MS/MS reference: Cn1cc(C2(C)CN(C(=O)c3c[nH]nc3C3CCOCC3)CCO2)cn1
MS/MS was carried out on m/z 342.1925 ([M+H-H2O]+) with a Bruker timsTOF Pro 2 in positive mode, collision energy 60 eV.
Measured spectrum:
70.066:11 = C4H8N+;78.035:10 = C5H4N+;106.053:7 = C6H6N2+;107.061:7 = C6H7N2+;119.062:10 = C7H7N2+;
120.069:5 = C7H8N2+;120.081:21 = C8H10N+;132.069:6 = C8H8N2+;133.040:17 = C7H5N2O+;146.084:6 = C9H10N2+;
147.092:20 = C9H11N2+;148.100:22 = C9H12N2+;173.072:10 = C10H9N2O+;175.087:100 = C10H11N2O+;270.136:6 = C14H16N5O+
